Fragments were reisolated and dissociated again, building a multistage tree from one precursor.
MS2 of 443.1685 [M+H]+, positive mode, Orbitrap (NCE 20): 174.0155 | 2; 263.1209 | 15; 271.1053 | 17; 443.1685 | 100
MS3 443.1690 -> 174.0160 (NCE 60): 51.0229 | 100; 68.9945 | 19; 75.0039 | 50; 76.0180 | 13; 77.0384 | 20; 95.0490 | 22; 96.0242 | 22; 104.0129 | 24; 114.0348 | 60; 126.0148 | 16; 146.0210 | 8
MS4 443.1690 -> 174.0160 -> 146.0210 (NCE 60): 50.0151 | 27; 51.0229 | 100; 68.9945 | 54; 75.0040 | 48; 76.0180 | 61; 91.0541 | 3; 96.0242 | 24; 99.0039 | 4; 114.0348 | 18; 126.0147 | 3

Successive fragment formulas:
C23H22F3N4O2+ -(C16H19N3O)-> C7H3F3NO+ -(CO)-> C6H3F3N+
{"formula": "C23H21F3N4O2", "smiles": "C1CN(C(=O)c2ccc(C(F)(F)F)nc2)CCC1Cn1nc(-c2ccccc2)ccc1=O"}
